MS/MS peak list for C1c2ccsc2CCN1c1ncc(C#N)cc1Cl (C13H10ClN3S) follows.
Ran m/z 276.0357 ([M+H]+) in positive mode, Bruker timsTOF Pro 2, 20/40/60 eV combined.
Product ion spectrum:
Strong (> 30 %) at m/z 166.017 [C7H5ClN3+],123.027 [C7H7S+],276.036 [C13H11ClN3S+].
Medium (5–30 %) at m/z 136.991 [C6H2ClN2+],103.030 [C6H3N2+],111.027 [C6H7S+],109.980 [C5HClN+],139.006 [C6H4ClN2+],79.055,77.039,130.041 [C7H4N3+].
Weak (≤ 5 %) at m/z 101.014 [C6HN2+],76.019 [C5H2N+],97.011 [C5H5S+],92.037 [C5H4N2+].
Ion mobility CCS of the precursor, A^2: 160.8
